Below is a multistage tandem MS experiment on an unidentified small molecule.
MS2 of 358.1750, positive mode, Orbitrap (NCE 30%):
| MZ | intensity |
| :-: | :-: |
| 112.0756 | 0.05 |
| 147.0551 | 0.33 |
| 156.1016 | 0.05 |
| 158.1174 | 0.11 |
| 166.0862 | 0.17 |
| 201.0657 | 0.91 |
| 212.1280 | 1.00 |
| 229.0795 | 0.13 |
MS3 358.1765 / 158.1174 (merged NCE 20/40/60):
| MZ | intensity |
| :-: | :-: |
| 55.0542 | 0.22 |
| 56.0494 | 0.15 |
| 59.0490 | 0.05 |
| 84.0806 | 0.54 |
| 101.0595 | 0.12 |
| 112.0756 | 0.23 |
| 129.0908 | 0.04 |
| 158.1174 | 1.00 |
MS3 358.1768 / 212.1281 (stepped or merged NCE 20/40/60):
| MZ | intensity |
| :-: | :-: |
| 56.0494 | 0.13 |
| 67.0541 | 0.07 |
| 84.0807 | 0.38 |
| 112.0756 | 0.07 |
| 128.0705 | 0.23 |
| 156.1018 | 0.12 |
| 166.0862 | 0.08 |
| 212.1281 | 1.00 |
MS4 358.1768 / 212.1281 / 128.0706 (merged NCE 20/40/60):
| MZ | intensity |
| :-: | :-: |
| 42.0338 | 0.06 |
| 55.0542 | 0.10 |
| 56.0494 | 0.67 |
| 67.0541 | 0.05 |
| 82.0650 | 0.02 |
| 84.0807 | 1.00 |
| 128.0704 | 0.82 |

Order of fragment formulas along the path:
C19H24N3O4+, minus C11H8N2O2 gives C8H16NO2+
C19H24N3O4+, minus C8H6N2O gives C11H18NO3+, minus C5H8O gives C6H10NO2+
Q: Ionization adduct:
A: [M+H]+
Q: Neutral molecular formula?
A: C19H23N3O4
Q: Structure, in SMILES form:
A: O(CC)C(=O)C1CCCN(C(=O)CCn2cnc3ccccc3c2=O)C1
